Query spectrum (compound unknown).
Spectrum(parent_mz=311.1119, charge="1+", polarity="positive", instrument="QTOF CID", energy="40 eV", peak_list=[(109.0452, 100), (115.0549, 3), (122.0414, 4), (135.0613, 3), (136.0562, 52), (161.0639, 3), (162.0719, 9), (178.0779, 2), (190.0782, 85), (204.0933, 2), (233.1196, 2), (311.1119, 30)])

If [M+H]+ is correct, the neutral compound is 311.1119 - 1.0073 = 310.1046 Da.
Formula: C14H13F3N4O, +1.5 ppm, RDBE 9 (one of 48 candidates at 10 ppm).
My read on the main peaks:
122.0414 C4H6F2NO+, loss of C10H8FN3
109.0452 C7H6F+, loss of C7H8F2N4O; fluorobenzyl
Substructure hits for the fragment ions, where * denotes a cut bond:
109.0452 *Cc1ccccc1F
The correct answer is 2,2-difluoro-1-{3-[(2-fluorophenyl)methyl]-5H,6H,7H,8H-[1,2,4]triazolo[4,3-a]pyrazin-7-yl}ethan-1-one, C14H13F3N4O, SMILES c12nnc(Cc3ccccc3F)n1CCN(C(=O)C(F)F)C2.
